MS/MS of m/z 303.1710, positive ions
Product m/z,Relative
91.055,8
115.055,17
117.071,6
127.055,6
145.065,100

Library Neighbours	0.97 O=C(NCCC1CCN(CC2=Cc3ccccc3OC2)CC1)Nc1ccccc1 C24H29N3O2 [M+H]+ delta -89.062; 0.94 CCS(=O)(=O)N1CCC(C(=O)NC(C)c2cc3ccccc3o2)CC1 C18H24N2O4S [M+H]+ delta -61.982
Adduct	[M+H]+
Formula	C17H22N2O3
Fragments	145.065 C10H9O+, 127.055 C10H7+, 117.071 C9H9+, 115.055 C9H7+, 91.055 C7H7+
Smiles	Cc1c(CNC(=O)NC2CC(CCO)C2)oc2ccccc12
Instrument	Bruker timsTOF Pro 2
Collision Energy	20/40/60 eV combined
Ccs	175.9
